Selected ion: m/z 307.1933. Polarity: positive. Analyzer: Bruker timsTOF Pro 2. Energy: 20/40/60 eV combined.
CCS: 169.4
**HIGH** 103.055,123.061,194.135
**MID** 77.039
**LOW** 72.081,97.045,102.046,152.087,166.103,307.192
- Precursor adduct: [M+H]+
- Molecular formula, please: C16H23FN4O
- Which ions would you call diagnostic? 77.039 = phenyl
- What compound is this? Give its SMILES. CCCN(CCc1cccc(F)c1)Cc1nc(N(C)C)no1
